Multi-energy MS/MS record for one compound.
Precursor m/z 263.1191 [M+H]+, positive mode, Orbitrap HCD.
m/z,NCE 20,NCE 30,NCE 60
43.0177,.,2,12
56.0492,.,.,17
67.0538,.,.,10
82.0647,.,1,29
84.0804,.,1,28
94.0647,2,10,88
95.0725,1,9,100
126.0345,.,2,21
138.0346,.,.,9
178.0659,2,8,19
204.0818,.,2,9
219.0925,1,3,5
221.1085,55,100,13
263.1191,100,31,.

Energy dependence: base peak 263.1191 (C14H16FN2O2+) at low CE -> 95.0725 (C6H9N+) at high CE.
Can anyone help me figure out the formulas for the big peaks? 221.1085 C12H14FN2O+; 178.0659 C10H9FNO+; 95.0725 C6H9N+; 94.0647 C6H8N+; 84.0804 C5H10N+; 82.0647 C5H8N+; 67.0538 C5H7+; 56.0492 C3H6N+. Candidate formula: C14H15FN2O2. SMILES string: CC(=O)N1CCC(c2noc3ccc(F)cc23)CC1.
